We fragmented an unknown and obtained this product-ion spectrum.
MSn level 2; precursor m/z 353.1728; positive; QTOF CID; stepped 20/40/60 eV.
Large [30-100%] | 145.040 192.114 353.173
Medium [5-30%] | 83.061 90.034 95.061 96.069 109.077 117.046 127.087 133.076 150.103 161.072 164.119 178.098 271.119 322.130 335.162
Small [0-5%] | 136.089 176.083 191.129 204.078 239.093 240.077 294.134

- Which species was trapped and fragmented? [M+H]+
- Formula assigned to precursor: C18H21N6O2+
- Formula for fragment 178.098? C9H12N3O+
- Mass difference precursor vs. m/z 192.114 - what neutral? C8H7N3O
- Provide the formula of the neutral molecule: C18H20N6O2
- Ring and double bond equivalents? 12
- Functional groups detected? amide, lactam, benzene ring, imidazole, pyrazole
- Structure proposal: n1ccn(C)c1C1C(NC(=O)c2n[nH]c3ccccc23)CCC(=O)N1C
- Which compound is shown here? N-[(2R,3R)-1-methyl-2-(1-methyl-1H-imidazol-2-yl)-6-oxopiperidin-3-yl]-1H-indazole-3-carboxamide
